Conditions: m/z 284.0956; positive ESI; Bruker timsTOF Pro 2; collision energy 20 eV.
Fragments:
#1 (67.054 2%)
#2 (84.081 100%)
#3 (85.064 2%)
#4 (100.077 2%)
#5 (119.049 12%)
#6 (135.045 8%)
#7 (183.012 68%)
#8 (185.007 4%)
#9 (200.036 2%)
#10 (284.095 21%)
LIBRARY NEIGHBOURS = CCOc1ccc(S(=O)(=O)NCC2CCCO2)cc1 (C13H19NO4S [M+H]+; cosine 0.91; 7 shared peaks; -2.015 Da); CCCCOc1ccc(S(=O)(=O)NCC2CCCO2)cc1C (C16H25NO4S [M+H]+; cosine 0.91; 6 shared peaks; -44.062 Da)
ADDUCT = [M+H]+
FORMULA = C13H17NO4S
RDBE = 6
SMILES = O=S(=O)(NCC1CCCO1)c1ccc2c(c1)CCO2
